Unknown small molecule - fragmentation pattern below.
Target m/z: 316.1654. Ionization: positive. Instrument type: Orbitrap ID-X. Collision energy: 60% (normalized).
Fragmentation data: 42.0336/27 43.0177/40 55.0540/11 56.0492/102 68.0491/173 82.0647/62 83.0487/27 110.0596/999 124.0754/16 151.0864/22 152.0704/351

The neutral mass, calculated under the [M+H]+ assumption, is 316.1654 - 1.0073 = 315.1581 Da.
Got 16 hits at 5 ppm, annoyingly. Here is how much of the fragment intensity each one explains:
C17H21N3O3 -0.5 ppm, 100%
C12H22ClN7O +2.2 ppm, 100%
C10H21N9OS -2.7 ppm, 100%
C11H22N7O2P +2.7 ppm, 100%
Tied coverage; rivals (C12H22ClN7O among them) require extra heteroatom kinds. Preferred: C17H21N3O3, -0.5 ppm, RDBE 9.
So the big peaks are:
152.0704 C8H10NO2+, loss of C9H12N2O
110.0596 C6H8NO+, loss of C11H14N2O2
82.0647 C5H8N+, loss of C12H14N2O3
68.0491 C4H6N+, loss of C13H16N2O3
56.0492 C3H6N+, loss of C14H16N2O3
It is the C17H21N3O3 compound drawn as Cc1cc(OC2CN(C(=O)CCc3c(C)noc3C)C2)ccn1.
